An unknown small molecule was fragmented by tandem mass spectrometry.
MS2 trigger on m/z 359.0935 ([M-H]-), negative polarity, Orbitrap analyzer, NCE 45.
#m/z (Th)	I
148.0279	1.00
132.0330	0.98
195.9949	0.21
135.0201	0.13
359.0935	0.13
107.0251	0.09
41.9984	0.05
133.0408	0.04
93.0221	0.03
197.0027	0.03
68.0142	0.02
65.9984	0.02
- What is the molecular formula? C15H16N6O3S
- What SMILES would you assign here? O=c1[nH]c2ccc(S(=O)(=O)N3CCN(c4cccnn4)CC3)cc2[nH]1
